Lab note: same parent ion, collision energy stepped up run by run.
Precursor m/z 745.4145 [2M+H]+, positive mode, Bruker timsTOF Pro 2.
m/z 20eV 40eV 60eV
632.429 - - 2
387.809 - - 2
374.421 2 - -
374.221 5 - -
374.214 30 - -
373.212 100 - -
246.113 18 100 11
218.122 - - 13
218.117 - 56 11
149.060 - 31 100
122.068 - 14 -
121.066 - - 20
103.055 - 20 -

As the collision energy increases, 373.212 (C21H29N2O4+) gives way to 149.060 (C9H9O2+) as the dominant ion.
Empirical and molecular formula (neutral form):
C21H28N2O4
Assigned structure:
N1(C(=O)c2ccccc2OCC)CCCC1C(=O)N1CCOC2(CCC2)C1
